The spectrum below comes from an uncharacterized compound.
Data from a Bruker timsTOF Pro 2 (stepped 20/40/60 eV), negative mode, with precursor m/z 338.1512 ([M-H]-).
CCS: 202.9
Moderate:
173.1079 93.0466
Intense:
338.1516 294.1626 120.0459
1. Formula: C19H21N3O3
2. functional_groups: carboxylic acid, amide, benzene ring, pyridine, piperidine
3. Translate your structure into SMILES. O=C(O)c1ccc(C(=O)NCC2CCN(c3ccncc3)CC2)cc1
4. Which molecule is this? 4-({[1-(pyridin-4-yl)piperidin-4-yl]methyl}carbamoyl)benzoic acid
